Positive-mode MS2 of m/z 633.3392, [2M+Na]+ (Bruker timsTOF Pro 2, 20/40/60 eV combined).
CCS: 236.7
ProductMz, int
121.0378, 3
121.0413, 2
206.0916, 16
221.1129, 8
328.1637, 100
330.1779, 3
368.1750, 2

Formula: C16H23N3O3
Fragments: 328.1637 C16H23N3NaO3+
Groups: amide, urea, benzene ring
Name: 3-methyl-1-{1-[2-(2-methylphenoxy)butanoyl]azetidin-3-yl}urea
Smiles: CCC(Oc1ccccc1C)C(=O)N1CC(NC(=O)NC)C1
